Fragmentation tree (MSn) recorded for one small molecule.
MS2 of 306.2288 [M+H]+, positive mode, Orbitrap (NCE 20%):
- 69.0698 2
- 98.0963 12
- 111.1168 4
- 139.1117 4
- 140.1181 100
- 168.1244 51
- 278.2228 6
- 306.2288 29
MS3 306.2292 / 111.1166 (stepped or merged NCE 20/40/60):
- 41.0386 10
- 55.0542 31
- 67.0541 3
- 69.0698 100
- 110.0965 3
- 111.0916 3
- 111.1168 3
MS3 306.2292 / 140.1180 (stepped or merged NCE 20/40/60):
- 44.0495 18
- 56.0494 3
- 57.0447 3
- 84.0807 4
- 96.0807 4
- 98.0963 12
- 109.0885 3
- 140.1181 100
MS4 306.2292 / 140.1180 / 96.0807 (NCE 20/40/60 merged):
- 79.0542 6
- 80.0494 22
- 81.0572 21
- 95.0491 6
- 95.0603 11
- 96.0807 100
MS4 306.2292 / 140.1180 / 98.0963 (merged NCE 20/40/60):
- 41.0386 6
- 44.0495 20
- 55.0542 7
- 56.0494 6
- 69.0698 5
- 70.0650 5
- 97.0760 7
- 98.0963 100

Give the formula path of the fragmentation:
C16H28N5O+, minus C8H13N5O gives C8H15+
{"formula": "C16H27N5O", "smiles": "CC1CCCCC1CC(=O)N1CCCC(Cc2nn[nH]n2)C1"}
